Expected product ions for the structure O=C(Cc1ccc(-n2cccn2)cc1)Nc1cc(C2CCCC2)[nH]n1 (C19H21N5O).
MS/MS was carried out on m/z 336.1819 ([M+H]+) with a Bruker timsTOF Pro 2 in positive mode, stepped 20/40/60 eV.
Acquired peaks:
{"x": [84.0561, 103.0545, 128.0623, 130.0655, 152.1191, 157.0767, 185.0717, 336.1829], "intensity": [26, 5, 9, 15, 37, 90, 18, 100], "assignment": ["C3H6N3+", "C8H7+", "", "", "C8H14N3+", "C10H9N2+", "C11H9N2O+", "C19H22N5O+"]}
Collision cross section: 192.7
